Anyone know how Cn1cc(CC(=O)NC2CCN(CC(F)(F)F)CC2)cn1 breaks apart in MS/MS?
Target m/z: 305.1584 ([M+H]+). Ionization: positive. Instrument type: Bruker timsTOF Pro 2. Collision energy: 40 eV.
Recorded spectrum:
67.054 2 C5H7+
92.031 3 C3H4F2N+
95.061 67 C5H7N2+
110.022 13 C3H3F3N+
112.037 13 C3H5F3N+
123.055 7 C6H7N2O+
138.053 19 C5H7F3N+
164.069 5 C7H9F3N+
166.084 100 C7H11F3N+
